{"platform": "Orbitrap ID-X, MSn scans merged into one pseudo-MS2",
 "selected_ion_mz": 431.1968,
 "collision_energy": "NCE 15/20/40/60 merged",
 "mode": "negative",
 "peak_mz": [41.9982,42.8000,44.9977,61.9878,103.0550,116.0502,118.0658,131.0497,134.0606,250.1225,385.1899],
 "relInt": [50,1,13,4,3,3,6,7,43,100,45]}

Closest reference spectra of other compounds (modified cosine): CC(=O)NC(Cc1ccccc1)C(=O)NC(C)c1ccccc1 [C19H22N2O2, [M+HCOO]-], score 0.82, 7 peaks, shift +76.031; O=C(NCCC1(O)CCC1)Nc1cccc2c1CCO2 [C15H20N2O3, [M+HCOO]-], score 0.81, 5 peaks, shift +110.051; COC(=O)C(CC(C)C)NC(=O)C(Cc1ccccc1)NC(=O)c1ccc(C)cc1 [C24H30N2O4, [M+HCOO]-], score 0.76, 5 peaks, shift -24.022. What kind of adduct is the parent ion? [M+HCOO]-. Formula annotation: C25H26N2O2. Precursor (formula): C26H27N2O4-. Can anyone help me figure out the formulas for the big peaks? 385.1899 C25H25N2O2-; 250.1225 C17H16NO-; 134.0606 C8H8NO-; 131.0497 C9H7O-; 118.0658 C8H8N-; 116.0502 C8H6N-; 41.9982 CNO-. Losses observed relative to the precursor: CH2O2 (formic acid from the adduct) to 385.1899. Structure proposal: N(C(=O)c1ccc(C)cc1)C(Cc1ccccc1)C(=O)NCc1ccc(C)cc1.
